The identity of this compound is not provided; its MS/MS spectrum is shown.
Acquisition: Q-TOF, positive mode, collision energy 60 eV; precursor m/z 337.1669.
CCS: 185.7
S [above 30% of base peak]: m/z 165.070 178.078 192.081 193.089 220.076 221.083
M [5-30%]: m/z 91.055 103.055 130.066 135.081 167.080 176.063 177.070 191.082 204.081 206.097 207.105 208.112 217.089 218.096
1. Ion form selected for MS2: [M+H]+
2. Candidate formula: C19H20N4O2
3. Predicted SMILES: COC(C)(C(=O)Nc1cccc(Cn2cncn2)c1)c1ccccc1
